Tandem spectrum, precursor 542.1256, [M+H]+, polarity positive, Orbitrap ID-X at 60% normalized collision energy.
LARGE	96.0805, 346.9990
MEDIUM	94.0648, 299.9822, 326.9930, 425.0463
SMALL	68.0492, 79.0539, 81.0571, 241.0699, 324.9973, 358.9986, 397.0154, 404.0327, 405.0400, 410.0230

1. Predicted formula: C27H26BrF2N3O2
2. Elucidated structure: CC(C)(C)OC(=O)N1CC2(CC2)CC1c1ncc(-c2ccc3c(c2)C(F)(F)c2cc(Br)ccc2-3)[nH]1
